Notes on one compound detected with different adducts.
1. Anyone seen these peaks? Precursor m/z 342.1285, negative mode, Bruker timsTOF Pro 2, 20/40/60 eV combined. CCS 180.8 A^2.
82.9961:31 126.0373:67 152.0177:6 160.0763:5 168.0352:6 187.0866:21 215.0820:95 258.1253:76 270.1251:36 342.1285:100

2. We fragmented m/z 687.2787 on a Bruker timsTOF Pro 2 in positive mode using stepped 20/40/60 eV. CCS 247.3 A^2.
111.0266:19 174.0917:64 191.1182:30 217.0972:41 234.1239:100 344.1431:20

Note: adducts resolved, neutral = 343.1358 from 342.1285 as [M-H]-; 343.1357 from 687.2787 as [2M+H]+.
Question: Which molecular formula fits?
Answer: C18H21N3O2S
Question: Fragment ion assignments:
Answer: from the [M-H]- precursor, 258.1253 C14H16N3O2-; 215.0820 C12H11N2O2-; 187.0866 C11H11N2O-; 126.0373 C6H8NS-; 82.9961 C4H3S-
Question: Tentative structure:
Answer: CC(NC(=O)NCc1cccc(N2CCCC2=O)c1)c1cccs1
